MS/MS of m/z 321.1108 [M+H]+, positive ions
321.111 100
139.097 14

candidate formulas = C21H17FS (+0.1 ppm), C15H17ClN4O2 (-1.5 ppm), C18H15F3O2 (+3.5 ppm); 38 CHNOPSFCl formulas within 5 ppm
formula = C15H17ClN4O2
fragments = 139.097 C6H11N4+
smiles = COc1ccc(CC(=O)N2CCn3c(C)nnc3C2)cc1Cl
name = 2-(3-CHLORO-4-METHOXYPHENYL)-1-{3-METHYL-5H,6H,7H,8H-[1,2,4]TRIAZOLO[4,3-A]PYRAZIN-7-YL}ETHAN-1-ONE
instrument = Orbitrap ID-X
collision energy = NCE 20
